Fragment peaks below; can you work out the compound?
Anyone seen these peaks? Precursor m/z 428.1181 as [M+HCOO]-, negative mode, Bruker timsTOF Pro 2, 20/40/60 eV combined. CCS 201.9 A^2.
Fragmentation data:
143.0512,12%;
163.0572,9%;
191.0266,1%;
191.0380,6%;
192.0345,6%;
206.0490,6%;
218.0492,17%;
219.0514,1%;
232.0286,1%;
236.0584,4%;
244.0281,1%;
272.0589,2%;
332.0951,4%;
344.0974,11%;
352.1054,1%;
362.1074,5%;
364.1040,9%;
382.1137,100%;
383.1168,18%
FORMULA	C18H20ClF2N3O2
SMILES	O=C(Nc1cc(-c2ccc(Cl)cc2)nn1CCO)C1CCC(F)(F)CC1
NAME	N-[3-(4-chlorophenyl)-1-(2-hydroxyethyl)-1H-pyrazol-5-yl]-4,4-difluorocyclohexane-1-carboxamide
